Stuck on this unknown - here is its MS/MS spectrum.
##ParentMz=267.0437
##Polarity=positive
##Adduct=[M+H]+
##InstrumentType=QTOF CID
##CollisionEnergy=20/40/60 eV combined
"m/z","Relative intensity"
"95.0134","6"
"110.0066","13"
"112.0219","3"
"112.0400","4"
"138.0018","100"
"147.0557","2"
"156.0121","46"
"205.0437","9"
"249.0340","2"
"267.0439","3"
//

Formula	C11H10N2O4S
Smiles	O=C(O)c1csc(CCNC(=O)c2ccco2)n1
